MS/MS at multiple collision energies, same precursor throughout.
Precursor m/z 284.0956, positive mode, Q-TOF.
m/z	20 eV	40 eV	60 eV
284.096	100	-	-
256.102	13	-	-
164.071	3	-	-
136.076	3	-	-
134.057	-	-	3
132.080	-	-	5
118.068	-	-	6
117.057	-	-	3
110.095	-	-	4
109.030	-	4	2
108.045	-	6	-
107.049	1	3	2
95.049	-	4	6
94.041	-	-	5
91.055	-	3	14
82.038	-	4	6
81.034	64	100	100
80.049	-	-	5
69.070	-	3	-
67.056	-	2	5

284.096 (C13H18NO4S+) is most intense at low collision energy but is overtaken by 81.034 (C5H5O+) at high collision energy.
{"adduct": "[M+H-CH3OH]+", "fragments": "256.102 C12H18NO3S+; 81.034 C5H5O+", "formula": "C14H21NO5S", "smiles": "COCc1ccc(C(=O)N2CCC(C)(C)S(=O)(=O)CC2)o1"}
